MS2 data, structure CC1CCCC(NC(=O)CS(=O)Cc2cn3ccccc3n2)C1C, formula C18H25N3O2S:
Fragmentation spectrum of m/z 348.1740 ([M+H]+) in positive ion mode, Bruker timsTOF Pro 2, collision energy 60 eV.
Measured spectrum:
strong (>30%): 131.0608 132.0688
medium (5-30%): 79.0422 105.0461
weak (<5%): 78.0345
